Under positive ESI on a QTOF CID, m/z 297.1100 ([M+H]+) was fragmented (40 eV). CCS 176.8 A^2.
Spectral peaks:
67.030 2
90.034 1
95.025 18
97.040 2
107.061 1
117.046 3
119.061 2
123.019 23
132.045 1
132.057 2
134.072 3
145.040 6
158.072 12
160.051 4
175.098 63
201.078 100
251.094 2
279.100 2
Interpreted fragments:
201.078 C10H9N4O+; 175.098 C9H11N4+; 123.019 C5H3N2O2+
Composition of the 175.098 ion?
C9H11N4+
Single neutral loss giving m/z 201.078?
C4H4N2O
From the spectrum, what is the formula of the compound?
C14H12N6O2
Rings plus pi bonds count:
12
Present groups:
amide; benzene ring
What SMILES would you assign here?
Cc1nc(-c2cccc(NC(=O)c3ccc(=O)[nH]n3)c2)n[nH]1
